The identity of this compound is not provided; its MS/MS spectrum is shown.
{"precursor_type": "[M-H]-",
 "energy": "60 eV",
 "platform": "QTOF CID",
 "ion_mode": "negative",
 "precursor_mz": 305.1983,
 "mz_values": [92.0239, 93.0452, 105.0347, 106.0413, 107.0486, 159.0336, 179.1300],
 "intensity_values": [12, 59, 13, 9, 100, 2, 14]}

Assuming [M-H]-, subtracting the adduct gives 305.1983 + 1.0073 = 306.2056 Da for the neutral.
Taking C16H26N4O2 from the 12 candidates at 10 ppm (0.0 ppm error, RDBE 6).
Peak-by-peak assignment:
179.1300 C9H15N4-, loss of C7H10O2
107.0486 C7H7O-, loss of C9H18N4O
106.0413 C5H4N3-, loss of C11H21NO2
93.0452 C5H5N2-, loss of C11H20N2O2
92.0239 C4H2N3-, loss of C12H23NO2
Best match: CCN1CCN(C(=O)C(C)OCC2CC2)CC1c1ncc[nH]1 [C16H26N4O2]
Isomers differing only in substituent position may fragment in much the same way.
